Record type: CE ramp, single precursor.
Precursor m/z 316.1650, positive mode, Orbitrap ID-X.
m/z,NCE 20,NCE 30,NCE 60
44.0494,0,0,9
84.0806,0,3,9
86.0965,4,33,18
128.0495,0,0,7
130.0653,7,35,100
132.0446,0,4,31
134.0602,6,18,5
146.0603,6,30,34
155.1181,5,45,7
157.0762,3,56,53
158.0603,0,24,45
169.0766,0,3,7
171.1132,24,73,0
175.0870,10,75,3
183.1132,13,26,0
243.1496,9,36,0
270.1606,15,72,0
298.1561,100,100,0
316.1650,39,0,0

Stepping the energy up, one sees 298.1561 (C17H20N3O2+) lose its lead to 130.0653 (C9H8N+).
{"adduct": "[M+H]+", "fragments": "298.1561 C17H20N3O2+, 270.1606 C16H20N3O+, 243.1496 C15H19N2O+, 183.1132 C9H15N2O2+, 175.0870 C10H11N2O+, 171.1132 C8H15N2O2+, 158.0603 C10H8NO+, 157.0762 C10H9N2+", "formula": "C17H21N3O3", "class": "Indoles and derivatives / Pyrroloindoles", "smiles": "CC(C)CC1NC(=O)C2CC3(O)c4ccccc4NC3N2C1=O"}
